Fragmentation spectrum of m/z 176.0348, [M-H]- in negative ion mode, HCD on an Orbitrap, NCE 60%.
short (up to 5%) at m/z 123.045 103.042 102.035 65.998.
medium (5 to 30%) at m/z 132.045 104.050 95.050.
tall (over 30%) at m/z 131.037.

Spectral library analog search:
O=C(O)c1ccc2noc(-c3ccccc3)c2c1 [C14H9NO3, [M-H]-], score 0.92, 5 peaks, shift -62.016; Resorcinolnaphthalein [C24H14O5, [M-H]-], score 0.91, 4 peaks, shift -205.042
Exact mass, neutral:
177.0426
Formulas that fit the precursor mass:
C7H9F2NS (-1.7 ppm), C4H8ClN5O (+1.9 ppm), C9H7NO3 (-2.9 ppm)
Molecular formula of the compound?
C9H7NO3
What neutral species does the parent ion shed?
CO2 (carbon dioxide) to 132.045
Report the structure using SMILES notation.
O=C(O)c1c[nH]c2cc(O)ccc12
